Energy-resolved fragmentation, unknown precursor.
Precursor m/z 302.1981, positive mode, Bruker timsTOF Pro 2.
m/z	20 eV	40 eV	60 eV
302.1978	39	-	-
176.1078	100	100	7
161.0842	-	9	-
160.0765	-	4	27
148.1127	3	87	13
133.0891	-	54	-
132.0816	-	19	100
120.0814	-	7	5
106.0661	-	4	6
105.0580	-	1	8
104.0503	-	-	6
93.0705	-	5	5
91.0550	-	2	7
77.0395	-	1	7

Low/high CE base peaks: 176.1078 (C11H14NO+) / 132.0816 (C9H10N+).
Question: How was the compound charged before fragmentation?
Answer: [M+H]+
Question: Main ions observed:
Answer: 176.1078 C11H14NO+, 160.0765 C10H10NO+, 148.1127 C10H14N+, 133.0891 C9H11N+, 132.0816 C9H10N+
Question: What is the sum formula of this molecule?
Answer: C16H23N5O
Question: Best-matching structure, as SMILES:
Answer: CCc1nc(C(C)C)ccc1C(=O)N(C)Cc1nncn1C
Question: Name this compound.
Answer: 2-ethyl-N-methyl-N-[(4-methyl-4H-1,2,4-triazol-3-yl)methyl]-6-(propan-2-yl)pyridine-3-carboxamide
